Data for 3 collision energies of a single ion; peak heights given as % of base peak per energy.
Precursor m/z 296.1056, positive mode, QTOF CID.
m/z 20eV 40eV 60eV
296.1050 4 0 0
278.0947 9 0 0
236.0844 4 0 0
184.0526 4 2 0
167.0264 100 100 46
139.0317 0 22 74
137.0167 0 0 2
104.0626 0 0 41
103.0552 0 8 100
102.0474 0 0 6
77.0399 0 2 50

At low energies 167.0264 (C9H8ClO+) dominates the spectrum; 103.0552 (C8H7+) does so at high energies.
How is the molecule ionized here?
[M+H]+
Assign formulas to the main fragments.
167.0264 C9H8ClO+, 139.0317 C8H8Cl+, 104.0626 C8H8+, 103.0552 C8H7+, 77.0399 C6H5+
Formula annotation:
C15H18ClNO3
Deduced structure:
Cc1ccc(C(=O)NC2(CC(=O)O)CCC2)c(Cl)c1C
